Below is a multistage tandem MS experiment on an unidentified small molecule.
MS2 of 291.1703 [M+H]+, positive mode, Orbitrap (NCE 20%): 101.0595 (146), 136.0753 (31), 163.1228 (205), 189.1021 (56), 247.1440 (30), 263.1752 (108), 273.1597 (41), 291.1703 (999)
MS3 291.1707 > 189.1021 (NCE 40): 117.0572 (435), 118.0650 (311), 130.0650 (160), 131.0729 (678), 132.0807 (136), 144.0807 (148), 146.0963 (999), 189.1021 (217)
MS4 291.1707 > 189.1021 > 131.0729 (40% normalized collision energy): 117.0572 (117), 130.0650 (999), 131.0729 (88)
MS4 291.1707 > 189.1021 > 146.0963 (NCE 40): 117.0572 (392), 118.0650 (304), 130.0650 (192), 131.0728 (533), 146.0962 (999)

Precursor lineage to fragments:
C16H23N2O3+ -(C5H10O2)-> C11H13N2O+ -(C2H4NO)-> C9H9N+
C16H23N2O3+ -(C5H10O2)-> C11H13N2O+ -(CHNO)-> C10H12N+
1. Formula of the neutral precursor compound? C16H22N2O3
2. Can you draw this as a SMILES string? C1(C)OCCOC1C(=O)N1CCC(c2ccccn2)CC1
